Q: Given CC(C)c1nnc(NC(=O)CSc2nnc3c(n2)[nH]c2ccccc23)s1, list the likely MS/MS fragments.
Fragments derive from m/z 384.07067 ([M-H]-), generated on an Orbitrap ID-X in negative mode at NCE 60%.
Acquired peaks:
57.97497 (18), 72.97459 (4), 72.98580 (6), 84.98563 (4), 142.03990 (100), 185.01630 (8), 201.02253 (5), 209.05617 (6), 241.01733 (3)
